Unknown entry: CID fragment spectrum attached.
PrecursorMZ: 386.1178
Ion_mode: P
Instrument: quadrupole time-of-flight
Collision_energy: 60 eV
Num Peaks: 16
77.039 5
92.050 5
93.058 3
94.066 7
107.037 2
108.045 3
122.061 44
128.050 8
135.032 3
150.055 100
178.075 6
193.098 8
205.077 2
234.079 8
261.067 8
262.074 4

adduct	[M+H]+
neutral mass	385.1096
precursor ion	C19H20N3O4S+
fragments	193.098 C10H13N2O2+, 178.075 C9H10N2O2+, 150.055 C8H8NO2+, 128.050 C9H6N+, 122.061 C7H8NO+, 94.066 C6H8N+, 92.050 C6H6N+, 77.039 C6H5+
formula	C19H19N3O4S
rdbe	12
groups	amide; methoxy; aniline nitrogen; sulfonamide; benzene ring; pyridine
smiles	COc1ccc(C(=O)N(C)C)cc1NS(=O)(=O)c1cccc2cccnc12
